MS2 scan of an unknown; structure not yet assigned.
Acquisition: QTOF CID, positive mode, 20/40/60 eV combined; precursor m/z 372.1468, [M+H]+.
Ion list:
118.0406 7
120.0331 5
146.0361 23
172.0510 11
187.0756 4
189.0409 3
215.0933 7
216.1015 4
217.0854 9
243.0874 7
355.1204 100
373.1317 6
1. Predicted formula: C18H18FN5O3
2. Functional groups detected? amide; benzene ring; pyrazole; pyrimidine; aryl fluoride
3. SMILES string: CCC(CNC(=O)c1ccnc2c(C(N)=O)cnn12)Oc1ccccc1F
4. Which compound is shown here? N7-[2-(2-fluorophenoxy)butyl]pyrazolo[1,5-a]pyrimidine-3,7-dicarboxamide
